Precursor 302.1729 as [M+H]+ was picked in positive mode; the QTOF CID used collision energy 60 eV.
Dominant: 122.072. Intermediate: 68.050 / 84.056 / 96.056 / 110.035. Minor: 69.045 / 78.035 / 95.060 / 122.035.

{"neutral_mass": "301.1651", "fragments": "122.072 C6H8N3+; 110.035 C4H4N3O+; 84.056 C3H6N3+", "formula": "C14H19N7O", "groups": "urea; pyrazole", "smiles": "O=C(Nc1ccnn1C1CCC1)NC1CCCn2ncnc21"}
